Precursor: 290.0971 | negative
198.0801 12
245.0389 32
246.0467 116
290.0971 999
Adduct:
[M-H]-
Calc. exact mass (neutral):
291.1041
Chemical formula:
C14H17N3O2S
Proposed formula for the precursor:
C14H16N3O2S-
Peak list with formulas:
246.0467 C12H10N2O2S-, 245.0389 C12H9N2O2S-
Propose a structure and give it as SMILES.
CN(C)S(=O)(=O)c1ccc(NCc2ccccc2)nc1
Which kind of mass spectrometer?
Orbitrap ID-X
CE:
NCE 20%
